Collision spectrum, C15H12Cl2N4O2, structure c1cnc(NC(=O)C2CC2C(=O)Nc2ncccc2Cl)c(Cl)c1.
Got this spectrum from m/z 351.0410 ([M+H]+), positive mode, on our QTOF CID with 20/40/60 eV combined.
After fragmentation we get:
111.9954 Th / 16;
129.0219 Th / 41;
141.0220 Th / 28;
153.0219 Th / 3;
165.0215 Th / 6;
169.0170 Th / 100;
177.0224 Th / 2;
181.0170 Th / 41;
183.0326 Th / 44;
195.0324 Th / 19;
223.0278 Th / 40
Collision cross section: 245.0
